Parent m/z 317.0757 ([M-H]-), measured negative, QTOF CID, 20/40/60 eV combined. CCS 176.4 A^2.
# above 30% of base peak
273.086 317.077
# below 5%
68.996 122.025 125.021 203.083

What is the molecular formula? C13H13F3N2O4. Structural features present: carboxylic acid, amide, pyridine, morpholine, trifluoromethyl. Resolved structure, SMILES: N1(C(=O)c2ccc(C(=O)O)nc2)CCOC(C(F)(F)F)C1C.
